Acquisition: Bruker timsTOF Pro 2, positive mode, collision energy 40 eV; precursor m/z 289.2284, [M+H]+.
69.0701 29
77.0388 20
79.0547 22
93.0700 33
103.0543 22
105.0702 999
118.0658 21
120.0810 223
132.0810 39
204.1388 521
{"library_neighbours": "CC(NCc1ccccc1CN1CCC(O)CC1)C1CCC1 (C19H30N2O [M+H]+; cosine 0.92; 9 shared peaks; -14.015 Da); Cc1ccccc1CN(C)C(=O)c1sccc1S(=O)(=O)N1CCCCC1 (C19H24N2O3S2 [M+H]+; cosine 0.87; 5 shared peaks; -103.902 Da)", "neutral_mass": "288.2202", "formula": "C18H28N2O", "smiles": "CC(NCc1ccccc1CN1CCC(O)CC1)C1CC1", "name": "1-[(2-{[(1-cyclopropylethyl)amino]methyl}phenyl)methyl]piperidin-4-ol"}
